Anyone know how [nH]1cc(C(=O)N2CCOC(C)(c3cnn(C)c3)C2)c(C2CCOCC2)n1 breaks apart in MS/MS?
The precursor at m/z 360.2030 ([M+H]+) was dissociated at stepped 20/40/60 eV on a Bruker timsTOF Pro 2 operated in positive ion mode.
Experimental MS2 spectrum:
strong (>30%): 360.204 182.129 179.082 133.077
medium (5-30%): 278.151 161.071 151.087 137.095 135.056 123.091 121.077 118.054 109.040 107.062 106.066 79.055
